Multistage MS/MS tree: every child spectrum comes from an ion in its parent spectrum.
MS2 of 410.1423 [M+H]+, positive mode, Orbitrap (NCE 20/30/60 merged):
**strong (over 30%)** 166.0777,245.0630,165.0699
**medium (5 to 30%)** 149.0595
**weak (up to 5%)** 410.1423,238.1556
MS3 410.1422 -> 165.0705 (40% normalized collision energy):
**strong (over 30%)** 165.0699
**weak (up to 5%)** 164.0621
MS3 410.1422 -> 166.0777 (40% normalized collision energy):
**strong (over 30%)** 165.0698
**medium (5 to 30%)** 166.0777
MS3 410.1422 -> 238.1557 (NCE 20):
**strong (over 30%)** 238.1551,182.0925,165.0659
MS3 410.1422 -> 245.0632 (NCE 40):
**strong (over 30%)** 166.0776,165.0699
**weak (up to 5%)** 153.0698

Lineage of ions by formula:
C23H24NO4S+ -(C10H15NO4S)-> C13H9+
C23H24NO4S+ -(C10H14NO4S)-> C13H10+
C23H24NO4S+ -(C9H11NO2)-> C14H13O2S+
MolecularFormula:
C23H23NO4S
Write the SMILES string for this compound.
C(=O)(NC(c1ccccc1)c1cccc(S(C)(=O)=O)c1)c1cc(C)ccc1OC
